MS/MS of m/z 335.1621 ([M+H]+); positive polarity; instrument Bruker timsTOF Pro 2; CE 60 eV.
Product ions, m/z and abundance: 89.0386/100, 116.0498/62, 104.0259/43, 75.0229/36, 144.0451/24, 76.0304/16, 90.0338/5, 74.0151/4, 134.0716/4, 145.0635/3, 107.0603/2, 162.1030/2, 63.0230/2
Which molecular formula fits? C18H18N6O
Proposed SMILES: O=C(c1ccc(-n2ccnn2)cc1)N1CCCCC1c1ncccn1
